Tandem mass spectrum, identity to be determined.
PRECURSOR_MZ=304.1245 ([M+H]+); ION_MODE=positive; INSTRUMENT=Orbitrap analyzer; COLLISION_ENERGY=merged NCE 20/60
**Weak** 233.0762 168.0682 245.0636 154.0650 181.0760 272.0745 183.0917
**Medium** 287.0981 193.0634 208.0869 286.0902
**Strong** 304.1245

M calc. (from [M+H]+): 304.1245 - 1.0073 = 303.1172 Da
17 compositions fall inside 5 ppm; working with C19H14FN3 (+0.2 ppm; RDBE 14).
Key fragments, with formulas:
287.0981 C19H12FN2+, loss of ammonia (H3N)
286.0902 C19H11FN2+, loss of H4N
272.0745 C18H9FN2+, loss of CH6N
245.0636 C17H8FN+, loss of C2H7N2
208.0869 C13H10N3+, loss of C6H5F
193.0634 C12H7N3+, loss of C7H8F
183.0917 C12H11N2+, loss of C7H4FN
181.0760 C12H9N2+, loss of C7H6FN
168.0682 C11H8N2+, loss of C8H7FN
Substructure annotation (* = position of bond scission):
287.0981 *c1nc(-c2ccc(F)cc2)cc(-c2ccc(C)cc2)c1C#N
286.0902 *c1nc(-c2ccc(F)cc2)cc(-c2ccc(C)cc2)c1C#N
272.0745 *c1ccc(-c2cc(-c3ccc(F)cc3)nc(*)c2C#N)cc1
208.0869 *c1cc(-c2ccc(C)cc2)c(C#N)c(N)n1
Best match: Cc1ccc(-c2cc(-c3ccc(F)cc3)nc(N)c2C#N)cc1 [C19H14FN3]
